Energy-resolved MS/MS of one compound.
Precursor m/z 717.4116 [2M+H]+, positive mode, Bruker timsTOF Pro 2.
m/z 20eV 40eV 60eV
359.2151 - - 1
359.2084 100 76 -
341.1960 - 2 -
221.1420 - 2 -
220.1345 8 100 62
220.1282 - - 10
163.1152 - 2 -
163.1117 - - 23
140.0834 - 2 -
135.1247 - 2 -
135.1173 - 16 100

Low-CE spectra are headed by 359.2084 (C19H27N4O3+); high-CE spectra are headed by 135.1173 (C10H15+).
- Fragmentation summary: 359.2084 C19H27N4O3+; 220.1345 C13H18NO2+; 163.1117 C11H15O+; 135.1173 C10H15+
- What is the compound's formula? C19H26N4O3
- Output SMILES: O=C(CNC(=O)C12CC3CC(CC(C3)C1)C2)NCc1nc(C2CC2)no1
- Which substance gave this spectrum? 2-[(adamantan-1-yl)formamido]-N-[(3-cyclopropyl-1,2,4-oxadiazol-5-yl)methyl]acetamide
